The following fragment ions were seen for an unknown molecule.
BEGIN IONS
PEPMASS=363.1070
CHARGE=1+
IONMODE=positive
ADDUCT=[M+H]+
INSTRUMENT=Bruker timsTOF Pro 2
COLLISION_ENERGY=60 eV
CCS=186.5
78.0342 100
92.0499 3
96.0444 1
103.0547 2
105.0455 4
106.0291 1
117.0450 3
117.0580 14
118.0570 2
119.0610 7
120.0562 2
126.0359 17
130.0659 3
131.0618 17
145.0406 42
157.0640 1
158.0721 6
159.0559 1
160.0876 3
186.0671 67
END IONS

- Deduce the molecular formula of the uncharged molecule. C17H13F3N4O2
- Write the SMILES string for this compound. Cc1c(C(=O)Nc2ccc(OC(F)F)c(F)c2)cnn1-c1ccccn1
